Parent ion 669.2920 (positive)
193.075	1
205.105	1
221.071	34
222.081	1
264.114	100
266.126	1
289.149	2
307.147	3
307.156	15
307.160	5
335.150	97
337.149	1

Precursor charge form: [2M+H]+
Based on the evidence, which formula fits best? C19H18N4O2
Degrees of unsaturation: 13
Translate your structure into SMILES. CC1C(=O)NCCN1C(=O)c1cccc(Nc2ccc(C#N)cc2)c1
MS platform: Bruker timsTOF Pro 2
Collision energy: stepped 20/40/60 eV
Collision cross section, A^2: 247.6
